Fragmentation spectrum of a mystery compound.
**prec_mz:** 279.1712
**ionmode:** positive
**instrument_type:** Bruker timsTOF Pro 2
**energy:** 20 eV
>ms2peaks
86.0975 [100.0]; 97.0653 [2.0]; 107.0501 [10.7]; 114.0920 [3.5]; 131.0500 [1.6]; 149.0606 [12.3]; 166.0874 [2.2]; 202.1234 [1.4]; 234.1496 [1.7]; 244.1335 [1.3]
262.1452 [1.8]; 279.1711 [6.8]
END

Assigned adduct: [M+H]+. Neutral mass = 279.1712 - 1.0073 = 278.1639 Da.
Tolerance 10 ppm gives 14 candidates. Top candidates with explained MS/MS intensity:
C15H22N2O3 +3.2 ppm, 27%
C10H23ClN6O +6.2 ppm, 17%
C9H23N6O2P +6.9 ppm, 16%
C8H19FN8O2 +8.7 ppm, 18%
On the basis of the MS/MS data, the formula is C15H22N2O3 (+3.2 ppm; 6 rings and double bonds).
Main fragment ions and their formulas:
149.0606 C9H9O2+, loss of C6H14N2O
114.0920 C6H12NO+, loss of C9H11NO2
86.0975 C5H12N+, loss of C10H11NO3
Annotated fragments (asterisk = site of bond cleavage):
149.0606 *C(CC(=O)O)c1ccccc1
114.0920 *C(=O)C(N)(CC)CC
86.0975 *C(N)(CC)CC
Identification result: 3-(2-amino-2-ethylbutanamido)-3-phenylpropanoic acid (C15H22N2O3) with SMILES O=C(O)CC(NC(=O)C(N)(CC)CC)c1ccccc1.
